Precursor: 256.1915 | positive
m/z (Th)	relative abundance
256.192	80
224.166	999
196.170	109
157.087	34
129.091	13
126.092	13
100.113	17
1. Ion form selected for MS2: [M+H]+
2. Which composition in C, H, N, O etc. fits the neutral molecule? C14H25NO3
3. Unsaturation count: 3
4. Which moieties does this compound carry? ester; amide; methoxy; pyrrolidine
5. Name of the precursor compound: methyl 5-(3,4-dimethylpyrrolidin-1-yl)-3,3-dimethyl-5-oxopentanoate
6. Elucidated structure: COC(=O)CC(C)(C)CC(=O)N1CC(C)C(C)C1
7. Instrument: Bruker timsTOF Pro 2
8. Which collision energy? 20 eV
9. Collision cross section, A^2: 157.6
